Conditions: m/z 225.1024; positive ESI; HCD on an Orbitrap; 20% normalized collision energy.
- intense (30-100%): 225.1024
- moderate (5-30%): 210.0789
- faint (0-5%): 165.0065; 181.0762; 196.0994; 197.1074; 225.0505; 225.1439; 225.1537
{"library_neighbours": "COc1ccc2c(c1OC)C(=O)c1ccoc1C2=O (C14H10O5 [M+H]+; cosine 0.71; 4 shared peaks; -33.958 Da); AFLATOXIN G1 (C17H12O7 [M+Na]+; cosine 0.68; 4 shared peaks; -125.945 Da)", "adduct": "[M]+", "formula": "C14H13N2O+", "neutral_losses": "CH3 (a methyl radical) to 210.0789", "class": "Benzodiazines", "smiles": "c1ccc2c(nc3ccccc3[n+]2C)c1OC", "name": "1-methoxy-5-methylphenazin-5-ium"}
